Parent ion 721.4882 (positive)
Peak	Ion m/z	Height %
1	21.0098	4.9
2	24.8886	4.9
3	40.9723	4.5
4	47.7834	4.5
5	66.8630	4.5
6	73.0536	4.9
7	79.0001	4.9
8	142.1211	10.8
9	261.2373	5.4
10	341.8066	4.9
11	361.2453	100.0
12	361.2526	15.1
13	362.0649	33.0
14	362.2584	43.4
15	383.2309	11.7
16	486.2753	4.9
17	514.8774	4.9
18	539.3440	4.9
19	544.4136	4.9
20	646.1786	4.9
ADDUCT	[2M+H]+
FORMULA	C21H32N2O3
FRAGMENTS	142.1211 C8H16NO+
SMILES	COc1ccccc1CC(NC(=O)N1CCC(C2CCOC2)C1)C(C)C
INSTRUMENT	Bruker timsTOF Pro 2
COLLISION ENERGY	40 eV
CCS	257.6
